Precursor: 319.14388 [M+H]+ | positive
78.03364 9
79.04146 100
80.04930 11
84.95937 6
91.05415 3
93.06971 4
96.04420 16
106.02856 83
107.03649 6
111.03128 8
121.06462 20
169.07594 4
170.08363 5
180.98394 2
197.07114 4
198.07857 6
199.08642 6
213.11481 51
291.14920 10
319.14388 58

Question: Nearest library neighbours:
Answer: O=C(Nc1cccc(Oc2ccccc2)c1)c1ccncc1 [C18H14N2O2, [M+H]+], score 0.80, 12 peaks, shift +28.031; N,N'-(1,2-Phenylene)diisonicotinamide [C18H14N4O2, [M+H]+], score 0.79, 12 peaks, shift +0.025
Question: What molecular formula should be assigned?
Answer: C20H18N2O2
Question: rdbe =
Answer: 13
Question: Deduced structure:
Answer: Cc1ccc(Oc2ccc(NC(=O)c3ccncc3)cc2)cc1C
Question: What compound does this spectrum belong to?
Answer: N-[4-(3,4-dimethylphenoxy)phenyl]isonicotinamide
Question: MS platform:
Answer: Orbitrap ID-X
Question: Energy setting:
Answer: NCE 45
